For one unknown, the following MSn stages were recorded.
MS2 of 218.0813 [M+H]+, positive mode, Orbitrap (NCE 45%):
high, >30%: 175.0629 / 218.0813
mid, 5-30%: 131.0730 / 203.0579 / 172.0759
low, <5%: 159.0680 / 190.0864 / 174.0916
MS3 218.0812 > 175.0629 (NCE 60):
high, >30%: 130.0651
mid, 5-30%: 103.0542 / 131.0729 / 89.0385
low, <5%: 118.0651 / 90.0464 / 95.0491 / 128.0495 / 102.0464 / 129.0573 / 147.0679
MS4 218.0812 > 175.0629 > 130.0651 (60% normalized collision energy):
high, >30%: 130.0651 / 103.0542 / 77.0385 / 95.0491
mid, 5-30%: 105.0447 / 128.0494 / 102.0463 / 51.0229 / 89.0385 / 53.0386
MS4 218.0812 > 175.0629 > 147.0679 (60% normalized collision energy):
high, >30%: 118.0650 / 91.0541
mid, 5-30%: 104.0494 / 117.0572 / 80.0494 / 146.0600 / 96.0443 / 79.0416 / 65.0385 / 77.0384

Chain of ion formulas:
C12H12NO3+ -(C2H3O)-> C10H9NO2+ -(CHO2)-> C9H8N+
C12H12NO3+ -(C2H3O)-> C10H9NO2+ -(CO)-> C9H9NO+
Formula	C12H11NO3
Smiles	COc1ccc2nc(C)cc(C(=O)O)c2c1
